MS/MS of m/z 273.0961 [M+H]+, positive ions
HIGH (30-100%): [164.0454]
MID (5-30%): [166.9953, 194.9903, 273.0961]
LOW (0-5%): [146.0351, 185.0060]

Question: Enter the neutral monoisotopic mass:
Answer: 272.0885
Question: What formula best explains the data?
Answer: C11H11F3N4O
Question: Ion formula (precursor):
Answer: C11H12F3N4O+
Question: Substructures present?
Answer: amide, imidazole, pyrimidine, trifluoromethyl
Question: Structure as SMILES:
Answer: C(N(CC)C(=O)c1cn2cccnc2n1)C(F)(F)F
Question: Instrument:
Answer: Orbitrap ID-X
Question: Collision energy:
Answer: 30% (normalized)
